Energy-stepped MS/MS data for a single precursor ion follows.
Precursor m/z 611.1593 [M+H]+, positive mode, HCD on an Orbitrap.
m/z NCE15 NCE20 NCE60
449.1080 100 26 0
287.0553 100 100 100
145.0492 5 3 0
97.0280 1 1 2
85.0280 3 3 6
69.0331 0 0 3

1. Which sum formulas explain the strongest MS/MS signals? 449.1080 C21H21O11+; 287.0553 C15H11O6+
2. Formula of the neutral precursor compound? C27H30O16
3. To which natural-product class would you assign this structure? Shikimates and Phenylpropanoids > Flavonoids
4. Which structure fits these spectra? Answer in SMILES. O=c1c(OC2OC(CO)C(O)C(O)C2O)c(-c2ccc(O)cc2)oc2cc(OC3OC(CO)C(O)C(O)C3O)cc(O)c12
5. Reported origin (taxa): Vicia faba, Trigonella foenum-graecum, Wisteria floribunda and others
